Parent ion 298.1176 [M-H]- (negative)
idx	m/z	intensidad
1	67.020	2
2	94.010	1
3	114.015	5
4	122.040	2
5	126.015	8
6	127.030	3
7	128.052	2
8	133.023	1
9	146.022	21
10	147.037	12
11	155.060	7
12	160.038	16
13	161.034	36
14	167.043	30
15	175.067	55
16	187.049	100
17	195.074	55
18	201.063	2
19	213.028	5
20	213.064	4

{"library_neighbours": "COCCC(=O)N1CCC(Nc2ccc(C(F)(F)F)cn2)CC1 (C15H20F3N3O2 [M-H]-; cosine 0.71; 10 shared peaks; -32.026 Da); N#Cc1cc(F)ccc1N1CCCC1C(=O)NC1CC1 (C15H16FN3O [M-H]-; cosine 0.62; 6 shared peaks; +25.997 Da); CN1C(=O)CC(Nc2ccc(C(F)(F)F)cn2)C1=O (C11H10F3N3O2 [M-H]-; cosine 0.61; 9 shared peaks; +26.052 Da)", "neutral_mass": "299.1245", "formula": "C14H16F3N3O", "fragments": "195.074 C10H9F2N2-; 187.049 C8H6F3N2-; 175.067 C10H8FN2-", "smiles": "O=C(NC1CC1)C1CCCN1c1ccc(C(F)(F)F)cn1", "instrument": "Bruker timsTOF Pro 2", "collision_energy": "40 eV", "ccs": "166.9"}
